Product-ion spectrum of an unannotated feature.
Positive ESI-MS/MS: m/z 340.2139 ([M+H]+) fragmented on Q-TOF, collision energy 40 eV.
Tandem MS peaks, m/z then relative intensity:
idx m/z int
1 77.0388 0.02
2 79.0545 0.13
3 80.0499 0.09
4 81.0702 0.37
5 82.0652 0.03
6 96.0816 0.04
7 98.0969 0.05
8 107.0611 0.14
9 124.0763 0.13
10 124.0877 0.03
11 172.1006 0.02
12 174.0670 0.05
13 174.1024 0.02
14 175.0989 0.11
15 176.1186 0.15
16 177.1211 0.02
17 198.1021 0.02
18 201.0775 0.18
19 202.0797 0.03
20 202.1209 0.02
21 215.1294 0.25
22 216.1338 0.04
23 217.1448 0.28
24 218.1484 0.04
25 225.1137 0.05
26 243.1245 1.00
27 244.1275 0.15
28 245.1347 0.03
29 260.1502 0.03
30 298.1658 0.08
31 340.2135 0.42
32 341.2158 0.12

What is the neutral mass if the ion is [M+H]+? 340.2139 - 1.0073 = 339.2066 Da.
My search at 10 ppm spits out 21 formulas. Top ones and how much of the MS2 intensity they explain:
C19H25N5O +2.1 ppm, 88%
C17H30N3O2P -2.8 ppm, 87%
C18H30ClN3O -3.3 ppm, 85%
C18H29NO5 +6.0 ppm, 83%
Of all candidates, C19H25N5O explains the product ions best (+2.1 ppm, RDBE 10).
Here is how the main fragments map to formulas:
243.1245 C13H15N4O+, loss of C6H11N
217.1448 C12H17N4+, loss of C7H9NO
215.1294 C12H15N4+, loss of C7H11NO
201.0775 C10H9N4O+, loss of C9H17N
176.1186 C10H14N3+, loss of C9H12N2O
124.0763 C7H10NO+, loss of C12H16N4
107.0611 C6H7N2+, loss of C13H19N3O
81.0702 C6H9+, loss of C13H17N5O
79.0545 C6H7+, loss of C13H19N5O
Fragment-to-structure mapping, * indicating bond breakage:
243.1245 *C(=O)c1cn(-c2nc(C)cc(C)n2)nc1C(C)C
217.1448 *c1cn(-c2nc(C)cc(C)n2)nc1C(C)C
215.1294 *c1cn(-c2nc(C)cc(C)n2)nc1C(C)C
201.0775 *C(=O)c1cn(-c2nc(C)cc(C)n2)nc1*
Top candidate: 2-[1-(4,6-dimethylpyrimidin-2-yl)-3-(propan-2-yl)-1H-pyrazole-4-carbonyl]-2-azabicyclo[2.2.1]heptane, C19H25N5O, SMILES Cc1cc(C)nc(-n2cc(C(=O)N3CC4CCC3C4)c(C(C)C)n2)n1
